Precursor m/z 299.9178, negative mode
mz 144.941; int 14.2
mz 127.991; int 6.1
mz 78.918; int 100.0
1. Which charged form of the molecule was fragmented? [M-H]-
2. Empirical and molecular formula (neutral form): C9H5BrClN3O2
3. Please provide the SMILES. O=C(O)c1cc(Br)nn1-c1ncccc1Cl
4. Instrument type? Orbitrap ID-X, MSn scans merged into one pseudo-MS2
5. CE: stepped or merged NCE 15/20/40/60
